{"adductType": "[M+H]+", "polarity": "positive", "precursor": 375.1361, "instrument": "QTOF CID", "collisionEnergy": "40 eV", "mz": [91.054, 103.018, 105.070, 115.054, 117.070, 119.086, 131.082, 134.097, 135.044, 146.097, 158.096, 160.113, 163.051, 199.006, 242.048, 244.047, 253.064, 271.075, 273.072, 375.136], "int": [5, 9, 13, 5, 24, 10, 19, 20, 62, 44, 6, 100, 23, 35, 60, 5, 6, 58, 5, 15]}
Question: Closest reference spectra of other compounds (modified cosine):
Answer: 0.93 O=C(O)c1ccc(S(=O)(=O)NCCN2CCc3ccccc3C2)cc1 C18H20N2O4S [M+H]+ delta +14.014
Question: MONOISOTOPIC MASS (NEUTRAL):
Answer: 374.1300
Question: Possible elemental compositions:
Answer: C11H26N4O6S2 (-1.5 ppm), C17H24F2N2OS2 (-2.6 ppm), C19H22N2O4S (-3.2 ppm), C16H20F6O3 (-7.6 ppm); 118 CHNOPSFCl formulas within 10 ppm
Question: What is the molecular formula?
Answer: C19H22N2O4S
Question: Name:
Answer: methyl 4-{[2-(1,2,3,4-tetrahydroisoquinolin-2-yl)ethyl]sulfamoyl}benzoate
Question: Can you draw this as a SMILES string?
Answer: C1c2ccccc2CCN1CCNS(=O)(=O)c1ccc(C(=O)OC)cc1
